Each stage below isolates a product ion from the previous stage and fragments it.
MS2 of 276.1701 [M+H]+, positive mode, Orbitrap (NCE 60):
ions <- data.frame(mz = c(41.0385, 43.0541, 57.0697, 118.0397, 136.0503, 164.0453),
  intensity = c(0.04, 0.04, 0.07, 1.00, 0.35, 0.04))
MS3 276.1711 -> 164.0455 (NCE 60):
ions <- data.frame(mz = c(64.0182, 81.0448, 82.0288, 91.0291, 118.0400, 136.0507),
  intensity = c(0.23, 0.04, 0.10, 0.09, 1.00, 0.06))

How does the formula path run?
C15H22N3O2+ -(C8H16)-> C7H6N3O2+
{"formula": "C15H21N3O2", "smiles": "CCCCC(CC)COC(=O)c1ncnc2[nH]ccc12"}
